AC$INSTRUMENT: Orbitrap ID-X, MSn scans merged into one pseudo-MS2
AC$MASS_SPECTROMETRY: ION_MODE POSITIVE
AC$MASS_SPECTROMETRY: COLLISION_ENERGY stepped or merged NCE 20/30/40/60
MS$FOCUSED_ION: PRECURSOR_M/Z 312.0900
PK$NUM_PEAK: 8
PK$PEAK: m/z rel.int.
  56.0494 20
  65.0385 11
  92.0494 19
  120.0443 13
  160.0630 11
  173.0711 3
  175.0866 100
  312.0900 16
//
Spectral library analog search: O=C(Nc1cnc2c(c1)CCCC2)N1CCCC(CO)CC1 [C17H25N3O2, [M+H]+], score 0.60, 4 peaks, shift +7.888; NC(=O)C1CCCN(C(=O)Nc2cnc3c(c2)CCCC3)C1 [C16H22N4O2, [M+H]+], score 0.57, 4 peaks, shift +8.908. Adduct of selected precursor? [M+H]+. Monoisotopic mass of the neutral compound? 311.0825. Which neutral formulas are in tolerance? C14H17NO5S (-0.1 ppm), C17H14ClN3O (+0.6 ppm), C12H11F2N5O3 (-0.9 ppm), C8H18N5O4PS (+3.3 ppm), C9H17F4NO4S (+4.1 ppm); 27 CHNOPSFCl formulas within 5 ppm. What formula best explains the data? C17H14ClN3O. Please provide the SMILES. CCc1nc2ccccc2c(=O)n1N=Cc1ccc(Cl)cc1.
